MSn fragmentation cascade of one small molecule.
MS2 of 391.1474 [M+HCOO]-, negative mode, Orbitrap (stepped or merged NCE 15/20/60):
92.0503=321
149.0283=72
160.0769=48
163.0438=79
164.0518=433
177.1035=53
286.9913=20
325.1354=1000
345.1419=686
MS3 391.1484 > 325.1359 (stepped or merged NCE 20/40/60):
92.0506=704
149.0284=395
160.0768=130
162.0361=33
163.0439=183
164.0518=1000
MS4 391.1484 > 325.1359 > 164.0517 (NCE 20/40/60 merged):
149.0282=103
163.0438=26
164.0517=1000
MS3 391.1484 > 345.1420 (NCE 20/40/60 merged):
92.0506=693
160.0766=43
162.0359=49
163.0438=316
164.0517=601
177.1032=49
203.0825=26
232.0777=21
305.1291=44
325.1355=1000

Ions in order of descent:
C20H21F2N2O4- -(CH3FO2)-> C19H18FN2O2- -(C10H11NO)-> C9H7FNO-
C20H21F2N2O4- -(CH2O2)-> C19H19F2N2O2-
Formula	C19H20F2N2O2
Smiles	CC(C(=O)NC(C)(C)C(=O)Nc1ccccc1)c1c(F)cccc1F
